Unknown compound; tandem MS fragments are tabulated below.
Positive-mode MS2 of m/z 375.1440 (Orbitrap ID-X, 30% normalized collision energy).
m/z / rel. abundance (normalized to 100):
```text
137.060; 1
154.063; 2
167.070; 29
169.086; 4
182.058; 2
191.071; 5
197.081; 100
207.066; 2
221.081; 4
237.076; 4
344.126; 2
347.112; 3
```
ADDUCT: [M+H]+
NEUTRAL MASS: 374.1366
FORMULA: C20H22O7
RDBE: 10
CLASS: Phenylpropanoids and polyketides > Isoflavonoids > Furanoisoflavonoids
GROUPS: methoxy; benzene ring
NAME: 2,3,8,9,10-pentamethoxy-6a,11a-dihydro-6H-[1]benzofuro[3,2-c]chromene
SMILES: COc1cc2c(cc1OC)C1Oc3c(cc(OC)c(OC)c3OC)C1CO2
